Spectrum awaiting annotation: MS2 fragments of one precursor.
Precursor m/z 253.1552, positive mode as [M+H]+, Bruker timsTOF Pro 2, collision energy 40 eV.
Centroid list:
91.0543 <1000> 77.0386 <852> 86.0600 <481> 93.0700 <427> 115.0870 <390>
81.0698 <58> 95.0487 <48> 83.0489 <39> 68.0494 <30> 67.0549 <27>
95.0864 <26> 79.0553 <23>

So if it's [M+H]+, the molecule itself is 253.1552 - 1.0073 = 252.1479 Da.
Of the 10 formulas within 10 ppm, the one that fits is C13H20N2O3 (+2.1 ppm, RDBE 5).
Assigned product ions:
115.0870 C5H11N2O+, loss of C8H10O2
93.0700 C7H9+, loss of C6H12N2O3
91.0543 C7H7+, loss of C6H14N2O3
86.0600 C4H8NO+, loss of C9H13NO2
77.0386 C6H5+, loss of C7H16N2O3
The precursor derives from N-methyl-1-{6-oxaspiro[2.5]octane-1-carbonyl}azetidine-3-carboxamide (C13H20N2O3), SMILES CNC(=O)C1CN(C(=O)C2CC23CCOCC3)C1.
